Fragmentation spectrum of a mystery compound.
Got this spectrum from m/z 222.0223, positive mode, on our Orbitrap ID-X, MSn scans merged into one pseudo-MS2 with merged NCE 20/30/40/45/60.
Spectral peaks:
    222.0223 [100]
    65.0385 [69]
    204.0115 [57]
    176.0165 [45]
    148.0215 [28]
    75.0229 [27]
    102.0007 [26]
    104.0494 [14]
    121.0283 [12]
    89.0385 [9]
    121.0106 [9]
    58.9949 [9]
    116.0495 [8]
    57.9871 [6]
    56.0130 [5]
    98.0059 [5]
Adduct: [M+H]+
Neutral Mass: 221.0147
Precursor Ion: C10H8NO3S+
Fragments: 204.0115 C10H6NO2S+, 176.0165 C9H6NOS+, 148.0215 C8H6NS+, 75.0229 C6H3+, 65.0385 C5H5+
Neutral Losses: H2O (water) to 204.0115, CH2O2 (formic acid (or H2O + CO)) to 176.0165
Formula: C10H7NO3S
Rdbe: 8
Groups: carboxylic acid, benzene ring, thiazole
Smiles: O=C(O)c1cccc(Oc2nccs2)c1
